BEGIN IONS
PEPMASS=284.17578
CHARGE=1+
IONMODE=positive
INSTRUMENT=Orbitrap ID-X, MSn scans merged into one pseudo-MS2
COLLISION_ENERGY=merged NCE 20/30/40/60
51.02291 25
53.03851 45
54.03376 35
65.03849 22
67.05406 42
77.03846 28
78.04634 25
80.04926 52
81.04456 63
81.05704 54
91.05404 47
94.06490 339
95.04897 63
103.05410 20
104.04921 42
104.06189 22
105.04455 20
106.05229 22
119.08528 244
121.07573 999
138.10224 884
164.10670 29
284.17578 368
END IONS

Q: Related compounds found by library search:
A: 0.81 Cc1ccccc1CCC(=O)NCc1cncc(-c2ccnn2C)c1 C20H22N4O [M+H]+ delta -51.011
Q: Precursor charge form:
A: [M+H]+
Q: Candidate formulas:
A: C17H21N3O (+0.1 ppm), C7H19F2N9O (+1.6 ppm), C9H25N5O3S (+2.4 ppm); 6 CHNOPSFCl formulas within 5 ppm
Q: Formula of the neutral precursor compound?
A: C17H21N3O
Q: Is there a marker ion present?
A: 91.05404 = benzyl/tropylium
Q: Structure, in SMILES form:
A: CCc1cccc(CC(=O)NC2CCc3[nH]ncc3C2)c1
